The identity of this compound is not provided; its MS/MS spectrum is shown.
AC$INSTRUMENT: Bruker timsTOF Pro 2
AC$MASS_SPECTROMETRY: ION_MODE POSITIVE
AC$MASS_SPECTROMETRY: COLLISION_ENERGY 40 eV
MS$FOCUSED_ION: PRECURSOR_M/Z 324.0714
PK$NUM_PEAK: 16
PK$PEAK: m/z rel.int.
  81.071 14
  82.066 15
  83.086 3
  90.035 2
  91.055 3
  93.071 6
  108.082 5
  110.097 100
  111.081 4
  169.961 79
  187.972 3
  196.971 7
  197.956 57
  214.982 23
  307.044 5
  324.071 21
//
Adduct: [M+H]+
Formula: C14H18BrN3O
Smiles: Cc1ccc(Br)c(C(=O)NC23CCCC2NCC3)n1
Name: 3-bromo-6-methyl-N-{octahydrocyclopenta[b]pyrrol-3a-yl}pyridine-2-carboxamide
